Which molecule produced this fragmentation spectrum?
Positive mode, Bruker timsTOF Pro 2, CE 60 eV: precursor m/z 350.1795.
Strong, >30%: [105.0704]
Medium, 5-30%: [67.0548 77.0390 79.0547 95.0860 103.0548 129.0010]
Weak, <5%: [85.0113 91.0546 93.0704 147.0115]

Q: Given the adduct [M+H]+, what is the neutral mass? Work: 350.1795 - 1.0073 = 349.1722 Da.
Formula: C19H27NO3S, +3.0 ppm, RDBE 7 (one of 36 candidates at 10 ppm).
Sub-formulas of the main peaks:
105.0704 C8H9+, loss of C11H19NO3S
103.0548 C8H7+, loss of C11H21NO3S
95.0860 C7H11+, loss of C12H17NO3S
79.0547 C6H7+, loss of C13H21NO3S
77.0390 C6H5+, loss of C13H23NO3S; phenyl
Proposed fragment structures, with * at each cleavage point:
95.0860 *CC1(*)CCCCC1
77.0390 *c1ccccc1*
The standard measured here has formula C19H27NO3S and structure Cc1ccccc1C1(CNC(=O)C2CCS(=O)(=O)C2)CCCCC1.
